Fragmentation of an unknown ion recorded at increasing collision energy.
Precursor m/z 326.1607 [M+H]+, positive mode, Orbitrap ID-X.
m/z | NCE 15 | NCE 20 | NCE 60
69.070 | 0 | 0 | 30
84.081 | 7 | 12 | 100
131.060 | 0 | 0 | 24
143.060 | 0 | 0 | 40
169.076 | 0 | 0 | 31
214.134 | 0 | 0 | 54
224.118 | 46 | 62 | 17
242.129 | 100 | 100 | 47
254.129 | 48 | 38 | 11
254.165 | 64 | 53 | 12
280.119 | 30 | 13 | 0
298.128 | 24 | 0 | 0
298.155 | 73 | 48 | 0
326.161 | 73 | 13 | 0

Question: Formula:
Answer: C17H19N5O2
Question: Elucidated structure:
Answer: CCOC(=O)c1nnn2c1nc(N1CCCCC1)c1ccccc12
Question: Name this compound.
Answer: ethyl 5-piperidino[1,2,3]triazolo[1,5-a]quinazoline-3-carboxylate
